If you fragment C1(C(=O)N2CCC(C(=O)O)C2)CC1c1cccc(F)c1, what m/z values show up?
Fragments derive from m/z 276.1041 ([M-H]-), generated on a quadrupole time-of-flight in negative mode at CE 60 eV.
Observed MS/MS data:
over 30%: 95.030 [C6H4F-],115.054 [C9H7-],133.045 [C9H6F-]
5 to 30%: 89.039 [C7H5-],109.044 [C7H6F-]
Collision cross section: 178.8
